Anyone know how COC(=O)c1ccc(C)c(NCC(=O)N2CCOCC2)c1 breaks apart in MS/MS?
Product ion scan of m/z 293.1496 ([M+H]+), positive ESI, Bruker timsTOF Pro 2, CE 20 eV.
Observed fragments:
TALL [>30%]:
178.0867 / 261.1240
MEDIUM [5-30%]:
88.0759
SHORT [<5%]:
86.0604 / 148.0755 / 293.1494
